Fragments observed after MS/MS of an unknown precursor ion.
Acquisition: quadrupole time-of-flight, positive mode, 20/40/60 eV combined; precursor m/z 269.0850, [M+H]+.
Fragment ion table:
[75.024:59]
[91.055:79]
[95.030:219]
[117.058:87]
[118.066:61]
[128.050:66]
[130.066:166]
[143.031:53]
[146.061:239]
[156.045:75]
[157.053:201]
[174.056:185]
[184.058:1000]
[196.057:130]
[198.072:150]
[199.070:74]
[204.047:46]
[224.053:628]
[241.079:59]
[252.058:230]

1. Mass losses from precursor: H3N (ammonia) to 252.058
2. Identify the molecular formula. C11H10F2N4O2
3. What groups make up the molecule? amide, benzene ring
4. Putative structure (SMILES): c1cc(-n2nnc(C(N)=O)c2C)ccc1OC(F)F
5. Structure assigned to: 1-[4-(difluoromethoxy)phenyl]-5-methyl-1H-1,2,3-triazole-4-carboxamide
